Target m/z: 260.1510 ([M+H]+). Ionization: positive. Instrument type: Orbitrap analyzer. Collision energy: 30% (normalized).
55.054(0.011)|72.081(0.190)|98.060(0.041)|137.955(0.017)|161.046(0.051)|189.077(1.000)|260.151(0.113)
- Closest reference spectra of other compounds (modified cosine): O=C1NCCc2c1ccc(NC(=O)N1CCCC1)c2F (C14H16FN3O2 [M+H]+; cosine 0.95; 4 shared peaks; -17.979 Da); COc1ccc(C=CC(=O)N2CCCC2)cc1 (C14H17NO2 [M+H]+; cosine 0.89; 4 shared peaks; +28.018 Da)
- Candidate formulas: C13H17N5O (+1.6 ppm), C10H18FN5O2 (-2.8 ppm), C13H25NS2 (+3.4 ppm), C11H22N3O2P (-4.8 ppm)
- What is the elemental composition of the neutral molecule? C13H17N5O
- Top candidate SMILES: CCn1cc(-c2[nH]ncc2C(=O)N2CCCC2)cn1
